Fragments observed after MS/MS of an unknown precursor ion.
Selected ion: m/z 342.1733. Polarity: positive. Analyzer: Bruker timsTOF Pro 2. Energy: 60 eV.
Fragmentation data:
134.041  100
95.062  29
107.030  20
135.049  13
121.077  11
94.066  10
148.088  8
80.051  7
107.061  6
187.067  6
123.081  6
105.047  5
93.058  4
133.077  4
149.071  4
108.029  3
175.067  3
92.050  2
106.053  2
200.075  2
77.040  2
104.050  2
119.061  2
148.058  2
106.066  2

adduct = [M+H]+
neutral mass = 341.1652
formula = C18H20FN5O
groups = amide, tertiary amine, nitrile, benzene ring, pyrrolidine, pyrazole, aryl fluoride
smiles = O=C(NC)C1CN(Cc2cc(F)ccc2C#N)CC1c1cnn(C)c1
